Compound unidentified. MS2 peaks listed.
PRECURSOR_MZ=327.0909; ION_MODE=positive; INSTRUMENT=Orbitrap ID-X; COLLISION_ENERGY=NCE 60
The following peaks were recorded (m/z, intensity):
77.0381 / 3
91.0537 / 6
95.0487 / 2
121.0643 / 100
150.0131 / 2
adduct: [M+H]+
diagnostic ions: 121.0643 = methoxybenzyl; 91.0537 = benzyl/tropylium; 77.0381 = phenyl
formula: C16H14N4O2S
smiles: c12nnc(-c3ccoc3C)n1nc(Cc1ccc(OC)cc1)s2
